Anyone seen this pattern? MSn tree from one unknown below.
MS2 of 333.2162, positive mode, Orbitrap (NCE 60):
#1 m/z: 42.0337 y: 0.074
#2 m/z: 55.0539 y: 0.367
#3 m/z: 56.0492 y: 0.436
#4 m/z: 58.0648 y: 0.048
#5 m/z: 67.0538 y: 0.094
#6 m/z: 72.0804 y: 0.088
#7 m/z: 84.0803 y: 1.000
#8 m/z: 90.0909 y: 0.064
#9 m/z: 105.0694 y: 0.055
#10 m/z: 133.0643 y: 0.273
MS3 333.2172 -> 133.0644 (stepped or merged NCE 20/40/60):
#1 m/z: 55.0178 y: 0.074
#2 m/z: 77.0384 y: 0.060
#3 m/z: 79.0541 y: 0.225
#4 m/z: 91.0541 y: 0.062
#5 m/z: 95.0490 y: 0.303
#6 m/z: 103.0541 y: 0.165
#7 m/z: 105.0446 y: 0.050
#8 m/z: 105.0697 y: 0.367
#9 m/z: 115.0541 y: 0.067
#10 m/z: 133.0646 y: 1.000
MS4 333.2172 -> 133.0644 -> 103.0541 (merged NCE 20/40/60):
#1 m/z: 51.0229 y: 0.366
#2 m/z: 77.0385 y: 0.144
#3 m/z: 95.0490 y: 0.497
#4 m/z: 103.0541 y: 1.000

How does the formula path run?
C19H29N2O3+ -(C10H20N2O2)-> C9H9O+ -(CH2O)-> C8H7+
Q: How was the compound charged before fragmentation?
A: [M+H]+
Q: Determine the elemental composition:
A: C19H28N2O3
Q: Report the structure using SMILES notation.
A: CN(CCCO)C1CCN(C(=O)C2(O)Cc3ccccc3C2)CC1
